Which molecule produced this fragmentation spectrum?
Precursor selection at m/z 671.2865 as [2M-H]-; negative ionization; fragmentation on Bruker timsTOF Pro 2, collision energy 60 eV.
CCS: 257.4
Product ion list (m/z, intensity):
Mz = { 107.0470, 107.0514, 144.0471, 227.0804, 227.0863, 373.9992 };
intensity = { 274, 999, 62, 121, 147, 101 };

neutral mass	336.1474
precursor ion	C40H39N4O6-
fragments	144.0471 C9H6NO-, 107.0514 C7H7O-
formula	C20H20N2O3
rdbe	12
groups	amide; benzene ring; pyridine
smiles	Cc1cccc(OC(C)CNC(=O)c2cc3ccccc3c(=O)[nH]2)c1
